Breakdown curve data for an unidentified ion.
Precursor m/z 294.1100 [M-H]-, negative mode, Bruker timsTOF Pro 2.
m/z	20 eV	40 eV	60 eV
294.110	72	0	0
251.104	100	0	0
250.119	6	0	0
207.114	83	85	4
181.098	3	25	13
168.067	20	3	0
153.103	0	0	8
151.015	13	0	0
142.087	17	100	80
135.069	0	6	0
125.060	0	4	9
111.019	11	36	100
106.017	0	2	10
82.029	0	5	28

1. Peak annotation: 168.067 C8H10NO3-; 151.015 C6H3N2O3-; 142.087 C7H12NO2-; 111.019 C4H3N2O2-; 82.029 C4H4NO-
2. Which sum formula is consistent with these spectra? C13H17N3O5
3. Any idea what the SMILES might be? O=C(Cn1ccc(=O)[nH]c1=O)NC1(C(=O)O)CCCCC1
